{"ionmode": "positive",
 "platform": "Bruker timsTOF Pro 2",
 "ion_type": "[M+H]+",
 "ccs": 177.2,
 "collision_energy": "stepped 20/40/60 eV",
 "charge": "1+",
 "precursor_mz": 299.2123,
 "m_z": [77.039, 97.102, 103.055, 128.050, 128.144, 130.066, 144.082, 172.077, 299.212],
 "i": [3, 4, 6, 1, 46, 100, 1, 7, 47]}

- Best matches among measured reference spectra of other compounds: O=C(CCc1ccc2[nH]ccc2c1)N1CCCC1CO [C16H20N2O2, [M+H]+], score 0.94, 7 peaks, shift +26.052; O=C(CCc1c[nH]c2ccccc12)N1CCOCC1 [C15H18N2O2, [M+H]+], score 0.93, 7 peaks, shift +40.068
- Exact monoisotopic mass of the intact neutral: 298.2045
- Which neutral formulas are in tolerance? C19H26N2O (+1.7 ppm), C9H24F2N8O (+3.1 ppm), C13H28F2N2O3 (-6.0 ppm); 11 CHNOPSFCl formulas within 10 ppm
- Assigned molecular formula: C19H26N2O
- Precursor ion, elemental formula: C19H27N2O+
- Assigned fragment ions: 172.077 C11H10NO+, 130.066 C9H8N+, 128.144 C8H18N+
- List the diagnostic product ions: 77.039 = phenyl
- Deduced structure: CN(CC1CCCCC1)C(=O)CCc1ccc2[nH]ccc2c1
